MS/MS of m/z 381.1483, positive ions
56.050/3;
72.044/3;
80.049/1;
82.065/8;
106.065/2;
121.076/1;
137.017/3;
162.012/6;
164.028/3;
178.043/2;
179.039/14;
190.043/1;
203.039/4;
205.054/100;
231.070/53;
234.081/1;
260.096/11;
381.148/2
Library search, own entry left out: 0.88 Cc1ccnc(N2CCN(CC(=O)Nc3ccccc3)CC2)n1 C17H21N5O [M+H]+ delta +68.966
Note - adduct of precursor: [M+H]+
Suggest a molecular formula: C19H20N6OS
Annotated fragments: 260.096 C12H14N5S+; 231.070 C11H11N4S+; 205.054 C9H9N4S+; 203.039 C9H7N4S+; 179.039 C7H7N4S+; 164.028 C7H6N3S+; 162.012 C7H4N3S+; 82.065 C5H8N+
Degrees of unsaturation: 13
Tentative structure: O=C(CN1CCN(c2ccnc(-c3nccs3)n2)CC1)Nc1ccccc1
Instrument: Orbitrap ID-X
Which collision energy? 45% (normalized)
